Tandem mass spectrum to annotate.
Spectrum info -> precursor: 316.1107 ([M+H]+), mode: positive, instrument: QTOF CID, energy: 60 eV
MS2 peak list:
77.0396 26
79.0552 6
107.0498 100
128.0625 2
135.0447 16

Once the [M+H]+ adduct is accounted for, M = 316.1107 - 1.0073 = 315.1034 Da.
formula_candidates=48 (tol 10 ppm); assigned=C18H18ClNO2; error=+2.6 ppm; rdbe=10
The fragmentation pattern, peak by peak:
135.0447 C8H7O2+, loss of C10H12ClN
107.0498 C7H7O+, loss of C11H12ClNO
79.0552 C6H7+, loss of C12H12ClNO2
77.0396 C6H5+, loss of C12H14ClNO2; phenyl
The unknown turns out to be 4-{[3-(4-chlorophenyl)pyrrolidin-1-yl]methyl}benzoic acid; its formula is C18H18ClNO2 and its SMILES is O=C(O)c1ccc(CN2CCC(c3ccc(Cl)cc3)C2)cc1.
